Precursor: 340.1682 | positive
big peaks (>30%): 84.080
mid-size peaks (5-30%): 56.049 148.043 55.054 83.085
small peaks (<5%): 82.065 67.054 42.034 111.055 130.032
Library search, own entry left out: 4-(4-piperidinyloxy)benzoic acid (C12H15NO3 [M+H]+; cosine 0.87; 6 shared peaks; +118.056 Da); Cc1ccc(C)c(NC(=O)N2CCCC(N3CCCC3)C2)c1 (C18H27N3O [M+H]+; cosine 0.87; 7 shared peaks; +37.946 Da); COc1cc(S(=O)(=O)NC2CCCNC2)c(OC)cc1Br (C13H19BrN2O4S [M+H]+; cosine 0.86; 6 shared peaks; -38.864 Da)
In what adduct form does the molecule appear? [M+H]+
Suggest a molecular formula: C16H25N3O3S
Assign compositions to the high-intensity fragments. 148.043 C5H10NO2S+; 84.080 C5H10N+; 56.049 C3H6N+
In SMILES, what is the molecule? Cc1ccc(OC2CCCN(S(=O)(=O)C3CCCCC3)C2)nn1
Instrument: Orbitrap ID-X
Energy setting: NCE 60
